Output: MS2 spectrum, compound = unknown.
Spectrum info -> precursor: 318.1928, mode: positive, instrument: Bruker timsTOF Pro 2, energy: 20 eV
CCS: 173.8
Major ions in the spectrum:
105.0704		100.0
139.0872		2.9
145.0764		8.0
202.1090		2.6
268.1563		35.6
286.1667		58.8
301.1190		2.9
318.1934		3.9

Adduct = [M+H]+
Formula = C16H23N5O2
Smiles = COC1(CO)CCN(c2nnnn2Cc2cccc(C)c2)CC1
